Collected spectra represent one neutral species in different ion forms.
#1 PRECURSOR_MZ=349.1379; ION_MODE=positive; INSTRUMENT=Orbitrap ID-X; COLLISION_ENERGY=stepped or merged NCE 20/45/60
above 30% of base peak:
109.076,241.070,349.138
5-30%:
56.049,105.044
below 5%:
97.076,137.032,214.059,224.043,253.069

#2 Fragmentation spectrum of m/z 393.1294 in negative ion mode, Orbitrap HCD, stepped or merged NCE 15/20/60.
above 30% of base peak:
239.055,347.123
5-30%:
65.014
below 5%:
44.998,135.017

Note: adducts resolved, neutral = 348.1306 from 349.1379 as [M+H]+; 348.1312 from 393.1294 as [M+HCOO]-.
1. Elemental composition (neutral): C16H15F3N6
2. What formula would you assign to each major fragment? from the [M+HCOO]- precursor, 347.123 C16H14F3N6-; 239.055 C10H6F3N4-
3. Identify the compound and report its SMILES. Cc1c(CNc2cc(C(F)(F)F)nc(-c3cccnc3)n2)cnn1C
